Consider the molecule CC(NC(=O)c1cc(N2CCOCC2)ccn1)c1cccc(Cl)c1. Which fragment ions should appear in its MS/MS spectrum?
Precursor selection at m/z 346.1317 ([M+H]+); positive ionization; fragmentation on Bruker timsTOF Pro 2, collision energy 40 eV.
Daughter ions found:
                Peak              peak_mz    RelativeIntensity           Annotation
                   1              77.0393                    3                C6H5+
                   2             103.0548                   30                C8H7+
                   3             139.0315                   61              C8H8Cl+
                   4             163.0872                  100            C9H11N2O+
                   5             181.0976                   11
                   6             191.0819                    3          C10H11N2O2+
                   7             208.1090                   15
CCS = 189.2
